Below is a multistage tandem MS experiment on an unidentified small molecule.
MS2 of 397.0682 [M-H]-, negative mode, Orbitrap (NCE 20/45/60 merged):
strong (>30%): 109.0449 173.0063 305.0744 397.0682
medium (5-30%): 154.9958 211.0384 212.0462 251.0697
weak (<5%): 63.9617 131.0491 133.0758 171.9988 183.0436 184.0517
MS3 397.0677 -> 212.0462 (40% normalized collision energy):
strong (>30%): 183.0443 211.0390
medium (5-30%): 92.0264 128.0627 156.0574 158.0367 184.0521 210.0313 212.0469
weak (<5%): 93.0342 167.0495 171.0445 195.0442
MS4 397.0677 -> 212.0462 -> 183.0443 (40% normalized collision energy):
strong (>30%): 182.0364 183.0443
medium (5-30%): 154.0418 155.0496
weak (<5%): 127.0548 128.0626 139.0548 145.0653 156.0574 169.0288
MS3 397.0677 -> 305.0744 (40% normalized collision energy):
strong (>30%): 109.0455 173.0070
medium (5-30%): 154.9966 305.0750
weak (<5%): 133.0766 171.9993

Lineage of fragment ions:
C17H18FN2O4S2- -(C2H4O2S)-> C15H14FN2O2S-
Formula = C17H19FN2O4S2
Smiles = Cc1ccc(N2CCCS2(=O)=O)cc1NS(=O)(=O)c1ccc(F)cc1C
